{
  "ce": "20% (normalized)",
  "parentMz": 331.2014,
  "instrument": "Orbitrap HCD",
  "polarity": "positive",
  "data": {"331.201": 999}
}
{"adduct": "[M+H]+", "formula": "C19H26N2O3", "rdbe": "8"}
